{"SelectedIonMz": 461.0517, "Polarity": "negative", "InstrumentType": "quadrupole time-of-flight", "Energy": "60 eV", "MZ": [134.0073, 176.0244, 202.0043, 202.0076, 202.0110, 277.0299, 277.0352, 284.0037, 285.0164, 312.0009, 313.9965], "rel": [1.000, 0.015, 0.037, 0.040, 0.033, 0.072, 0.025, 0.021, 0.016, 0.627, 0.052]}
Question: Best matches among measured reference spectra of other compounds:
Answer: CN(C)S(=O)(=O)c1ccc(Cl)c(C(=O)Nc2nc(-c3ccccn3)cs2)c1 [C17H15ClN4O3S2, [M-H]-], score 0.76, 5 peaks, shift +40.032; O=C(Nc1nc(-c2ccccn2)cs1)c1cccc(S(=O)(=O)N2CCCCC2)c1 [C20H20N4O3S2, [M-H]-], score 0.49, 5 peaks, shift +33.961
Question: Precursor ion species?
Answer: [M-H]-
Question: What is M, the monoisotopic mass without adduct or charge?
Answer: 462.0587
Question: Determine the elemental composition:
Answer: C20H19ClN4O3S2
Question: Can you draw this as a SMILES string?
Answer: O=C(Nc1nc(-c2ccccn2)cs1)c1cc(S(=O)(=O)N2CCCCC2)ccc1Cl
